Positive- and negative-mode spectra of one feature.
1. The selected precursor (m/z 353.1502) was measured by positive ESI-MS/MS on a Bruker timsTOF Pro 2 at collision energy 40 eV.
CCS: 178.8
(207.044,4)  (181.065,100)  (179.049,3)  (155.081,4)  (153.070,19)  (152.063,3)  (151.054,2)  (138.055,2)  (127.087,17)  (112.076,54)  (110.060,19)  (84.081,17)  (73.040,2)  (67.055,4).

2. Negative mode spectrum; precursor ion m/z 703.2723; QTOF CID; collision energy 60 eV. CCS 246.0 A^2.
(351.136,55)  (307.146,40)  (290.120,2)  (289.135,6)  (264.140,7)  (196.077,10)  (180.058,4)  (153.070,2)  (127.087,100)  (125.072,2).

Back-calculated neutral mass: 352.1429 from 353.1502 as [M+H]+; 352.1398 from 703.2723 as [2M-H]-.
1. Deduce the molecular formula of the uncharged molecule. C20H20N2O4
2. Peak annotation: from the [2M-H]- precursor, 351.136 C20H19N2O4-; 307.146 C19H19N2O2-; 264.140 C18H18NO-; 196.077 C13H10NO-; 127.087 C6H11N2O-
3. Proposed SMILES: NC(=O)C1CCN(C(=O)c2ccccc2-c2ccccc2C(=O)O)CC1
